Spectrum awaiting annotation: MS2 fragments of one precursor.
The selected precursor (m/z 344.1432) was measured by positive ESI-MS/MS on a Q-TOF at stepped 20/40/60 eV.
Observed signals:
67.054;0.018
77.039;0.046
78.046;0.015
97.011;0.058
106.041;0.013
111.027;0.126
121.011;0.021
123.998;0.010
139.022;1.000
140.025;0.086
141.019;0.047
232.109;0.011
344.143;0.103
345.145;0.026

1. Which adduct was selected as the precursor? [M+H]+
2. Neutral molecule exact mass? 343.1354
3. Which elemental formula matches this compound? C18H21N3O2S
4. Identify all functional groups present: amide, pyridine, piperidine, thiophene
5. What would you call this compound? N-[1-(3-ethylthiophene-2-carbonyl)piperidin-4-yl]pyridine-3-carboxamide
6. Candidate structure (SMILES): CCc1ccsc1C(=O)N1CCC(NC(=O)c2cccnc2)CC1
